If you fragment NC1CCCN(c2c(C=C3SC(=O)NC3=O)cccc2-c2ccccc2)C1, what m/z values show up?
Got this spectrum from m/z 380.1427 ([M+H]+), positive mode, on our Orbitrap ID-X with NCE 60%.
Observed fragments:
s, above 30% of base peak: m/z 248.143 [C18H18N+] / 258.128 [C19H16N+]
m, 5-30%: m/z 206.096 [C15H12N+] / 218.096 [C16H12N+] / 246.128 [C18H16N+] / 251.076 [C16H13NS+] / 259.135 [C19H17N+] / 292.116 [C19H18NS+]
